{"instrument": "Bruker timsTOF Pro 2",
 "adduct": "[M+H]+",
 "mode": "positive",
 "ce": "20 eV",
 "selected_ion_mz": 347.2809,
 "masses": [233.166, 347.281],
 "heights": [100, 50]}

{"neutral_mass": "346.2733", "formula": "C20H34N4O", "fragments": "233.166 C14H21N2O+", "rdbe": "6", "smiles": "n1c(CC)ccc(C(=O)N(CCC)CCN2CCN(CC)CC2)c1C"}
